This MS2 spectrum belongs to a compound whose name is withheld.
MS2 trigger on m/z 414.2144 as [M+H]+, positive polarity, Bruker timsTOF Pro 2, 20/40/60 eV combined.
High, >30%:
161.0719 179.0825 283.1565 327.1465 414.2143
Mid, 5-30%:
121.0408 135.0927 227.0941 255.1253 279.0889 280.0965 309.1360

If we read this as [M+H]+, the neutral should be 414.2144 - 1.0073 = 413.2071 Da.
Only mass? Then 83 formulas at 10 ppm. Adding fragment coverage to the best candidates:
C21H27N5O4 +2.0 ppm, 97%
C19H32FN5S2 -2.9 ppm, 100%
C19H24FN9O -4.0 ppm, 100%
Rather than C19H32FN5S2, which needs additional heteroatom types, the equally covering C21H27N5O4 is selected (+2.0 ppm, RDBE 11).
Peak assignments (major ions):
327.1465 C17H19N4O3+, loss of morpholine (C4H9NO)
309.1360 C17H17N4O2+, loss of C4H11NO2
283.1565 C16H19N4O+, loss of C5H9NO3
255.1253 C14H15N4O+, loss of C7H13NO3
227.0941 C12H11N4O+, loss of C9H17NO3
179.0825 C9H11N2O2+, loss of C12H17N3O2
161.0719 C9H9N2O+, loss of C12H19N3O3
Putative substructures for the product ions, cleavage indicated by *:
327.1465 *C(=O)c1cnn2c1CC(CNC(=O)c1ncccc1OCC)CC2
255.1253 *c1cccnc1C(=O)NCC1CCn2ncc(*)c2C1
179.0825 *CNC(=O)c1ncccc1OCC
161.0719 *CC1CCn2ncc(C(*)=O)c2C1
Taken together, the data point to CCOc1cccnc1C(=O)NCC1CCn2ncc(C(=O)N3CCOCC3)c2C1 (C21H27N5O4).
